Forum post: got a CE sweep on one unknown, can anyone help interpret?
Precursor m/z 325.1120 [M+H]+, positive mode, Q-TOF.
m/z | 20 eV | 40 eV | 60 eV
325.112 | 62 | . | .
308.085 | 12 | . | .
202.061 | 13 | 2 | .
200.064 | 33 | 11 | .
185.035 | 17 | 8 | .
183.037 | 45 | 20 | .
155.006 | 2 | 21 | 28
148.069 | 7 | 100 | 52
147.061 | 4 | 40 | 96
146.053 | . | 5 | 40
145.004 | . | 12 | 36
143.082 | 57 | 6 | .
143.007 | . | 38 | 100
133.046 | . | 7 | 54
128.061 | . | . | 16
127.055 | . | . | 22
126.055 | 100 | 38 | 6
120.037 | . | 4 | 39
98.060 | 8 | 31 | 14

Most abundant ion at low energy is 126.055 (C6H8NO2+); at high energy it is 143.007 (C7H5ClF+).
{"fragments": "308.085 C16H16ClFNO2+, 200.064 C10H12ClFN+, 183.037 C10H9ClF+, 155.006 C8H5ClF+, 148.069 C10H9F+, 147.061 C10H8F+, 146.053 C10H7F+, 143.082 C6H11N2O2+", "formula": "C16H18ClFN2O2", "smiles": "O=C1CC(C(=O)NCC2(c3ccc(F)cc3Cl)CC2)CCN1"}
